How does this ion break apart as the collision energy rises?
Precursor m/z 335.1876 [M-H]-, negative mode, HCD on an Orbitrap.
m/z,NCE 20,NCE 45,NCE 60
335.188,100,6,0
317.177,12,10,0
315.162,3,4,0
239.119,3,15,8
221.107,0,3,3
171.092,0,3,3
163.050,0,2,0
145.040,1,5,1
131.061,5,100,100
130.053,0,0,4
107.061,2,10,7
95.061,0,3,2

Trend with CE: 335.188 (C20H23N4O-) dominant early, 131.061 (C8H7N2-) dominant late.
Fragments: 317.177 C20H21N4-; 239.119 C15H15N2O-; 131.061 C8H7N2-; 107.061 C6H7N2-
Formula: C20H24N4O
Smiles: Cc1c(C2Nc3ccccc3NC3=C2C(=O)CC(C)(C)C3)cnn1C
